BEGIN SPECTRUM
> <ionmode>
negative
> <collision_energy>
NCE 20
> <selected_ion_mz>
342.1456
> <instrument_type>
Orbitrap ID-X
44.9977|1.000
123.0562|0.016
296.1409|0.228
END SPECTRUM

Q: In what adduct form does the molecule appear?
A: [M+HCOO]-
Q: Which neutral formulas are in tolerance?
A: C17H19N3O2 (-1.1 ppm), C12H19F4N3O (+3.3 ppm), C10H19N9S (-3.4 ppm), C14H20FN3O3 (-5.0 ppm); 12 CHNOPSFCl formulas within 5 ppm
Q: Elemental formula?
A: C17H19N3O2
Q: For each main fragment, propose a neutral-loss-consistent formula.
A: 296.1409 C17H18N3O2-
Q: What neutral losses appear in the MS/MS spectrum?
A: CH2O2 (formic acid from the adduct) to 296.1409
Q: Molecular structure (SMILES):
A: c1cccc(C2CC2CNC(=O)c2cc(C(N)=O)cn2C)c1
